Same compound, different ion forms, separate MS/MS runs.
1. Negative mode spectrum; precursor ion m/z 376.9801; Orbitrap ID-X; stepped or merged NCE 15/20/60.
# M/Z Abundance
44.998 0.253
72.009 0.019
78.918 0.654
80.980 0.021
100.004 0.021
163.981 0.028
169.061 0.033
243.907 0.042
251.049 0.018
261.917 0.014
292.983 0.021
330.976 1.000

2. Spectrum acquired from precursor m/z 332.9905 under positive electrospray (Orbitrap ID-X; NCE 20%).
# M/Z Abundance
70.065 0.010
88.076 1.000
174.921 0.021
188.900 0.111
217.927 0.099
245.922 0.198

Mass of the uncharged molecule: 331.9819 from 376.9801 as [M+HCOO]-; 331.9832 from 332.9905 as [M+H]+.
Question: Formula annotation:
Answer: C11H13BrN2O3S
Question: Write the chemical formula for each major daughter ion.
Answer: from the [M+HCOO]- precursor, 330.976 C11H12BrN2O3S-; 243.907 C7H3BrNO2S-; 169.061 C7H9N2O3-; 78.918 Br-
Question: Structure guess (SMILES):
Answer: O=C(NCC(=O)N1CCOCC1)c1csc(Br)c1
